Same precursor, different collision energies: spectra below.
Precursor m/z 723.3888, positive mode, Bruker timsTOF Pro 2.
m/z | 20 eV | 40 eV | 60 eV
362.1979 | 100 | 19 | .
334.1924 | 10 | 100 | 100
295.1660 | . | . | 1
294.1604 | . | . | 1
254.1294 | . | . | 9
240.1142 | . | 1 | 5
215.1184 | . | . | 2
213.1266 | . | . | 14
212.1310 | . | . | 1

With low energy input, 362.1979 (C21H24N5O+) is the prominent product ion; with high energy input, 334.1924 (C21H24N3O+) is.
{"adduct": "[2M+H]+", "fragments": "362.1979 C21H24N5O+; 334.1924 C21H24N3O+", "formula": "C21H23N5O", "smiles": "c1cc(-c2ncc3n2CCCC3)ccc1NC(=O)CCC1(CCC#C)N=N1"}
